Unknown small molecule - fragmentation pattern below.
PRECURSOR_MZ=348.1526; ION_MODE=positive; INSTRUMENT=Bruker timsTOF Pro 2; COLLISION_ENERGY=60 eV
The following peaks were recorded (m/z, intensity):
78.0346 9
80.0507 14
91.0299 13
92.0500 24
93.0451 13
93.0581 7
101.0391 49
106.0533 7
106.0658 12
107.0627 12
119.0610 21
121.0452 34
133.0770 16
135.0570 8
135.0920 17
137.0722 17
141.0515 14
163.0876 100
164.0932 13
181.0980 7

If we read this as [M+H]+, the neutral should be 348.1526 - 1.0073 = 347.1453 Da.
Taking C18H19F2N3O2 from the 61 candidates at 10 ppm (+2.3 ppm error, RDBE 10).
Main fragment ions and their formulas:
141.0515 C8H7F2+, loss of C10H13N3O2
135.0920 C8H11N2+, loss of C10H9F2NO2
121.0452 C8H6F+, loss of C10H14FN3O2
101.0391 C8H5+, loss of C10H15F2N3O2
93.0451 C5H5N2+, loss of C13H15F2NO2
Cleavage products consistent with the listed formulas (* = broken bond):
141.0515 *CCc1cc(F)ccc1F
Correct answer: O=C(NCCc1cc(F)ccc1F)c1cc(N2CCOCC2)ccn1 with formula C18H19F2N3O2
